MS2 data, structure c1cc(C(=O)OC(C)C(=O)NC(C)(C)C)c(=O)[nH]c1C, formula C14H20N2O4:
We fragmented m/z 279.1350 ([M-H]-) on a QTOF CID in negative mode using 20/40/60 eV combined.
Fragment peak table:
large (>30%) | 108.046 [C6H6NO-] / 152.035 [C7H6NO3-]
medium (5-30%) | 207.114 [C11H15N2O2-] / 279.136 [C14H19N2O4-]
small (<5%) | 66.035 [C4H4N-] / 89.025 / 144.103 [C7H14NO2-]
Collision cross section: 168.4
